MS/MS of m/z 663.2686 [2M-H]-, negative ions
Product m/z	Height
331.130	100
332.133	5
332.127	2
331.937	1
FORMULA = C17H20N2O5
PRECURSOR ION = C34H39N4O10-
FRAGMENTS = 331.130 C17H19N2O5-
INSTRUMENT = Bruker timsTOF Pro 2
COLLISION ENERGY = 20 eV
CCS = 242.9
